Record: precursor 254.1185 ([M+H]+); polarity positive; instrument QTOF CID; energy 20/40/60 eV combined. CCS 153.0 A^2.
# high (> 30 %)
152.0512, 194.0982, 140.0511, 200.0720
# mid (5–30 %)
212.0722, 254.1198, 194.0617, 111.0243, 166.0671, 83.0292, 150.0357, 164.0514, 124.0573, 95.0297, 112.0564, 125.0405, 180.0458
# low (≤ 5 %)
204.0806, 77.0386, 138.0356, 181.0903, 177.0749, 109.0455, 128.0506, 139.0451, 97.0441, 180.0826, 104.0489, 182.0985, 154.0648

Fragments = 194.0982 C11H13FNO+; 152.0512 C8H7FNO+; 140.0511 C7H7FNO+
Formula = C13H16FNO3
Rdbe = 6
Groups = amide, methoxy, benzene ring, aryl fluoride
Smiles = COCC(=O)Nc1ccc(F)cc1OCC1CC1
